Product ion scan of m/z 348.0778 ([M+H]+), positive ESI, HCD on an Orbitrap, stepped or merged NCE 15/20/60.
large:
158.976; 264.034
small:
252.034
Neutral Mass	347.0705
Formula	C16H15Cl2N5
Smiles	Clc1cccc(Cl)c1CNc1ccc(CNc2ncn[nH]2)cc1
